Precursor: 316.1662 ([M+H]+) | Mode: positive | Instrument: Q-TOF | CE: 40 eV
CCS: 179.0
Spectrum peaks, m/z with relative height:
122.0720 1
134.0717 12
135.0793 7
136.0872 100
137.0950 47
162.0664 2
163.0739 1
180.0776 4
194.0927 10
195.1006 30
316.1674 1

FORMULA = C17H21N3O3
PRECURSOR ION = C17H22N3O3+
FRAGMENTS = 137.0950 C9H13O+, 136.0872 C7H10N3+, 134.0717 C7H8N3+
RDBE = 9
GROUPS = ester; methoxy; benzene ring
SMILES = COC(=O)C1CCc2nnc(COc3cc(C)cc(C)c3)n2C1
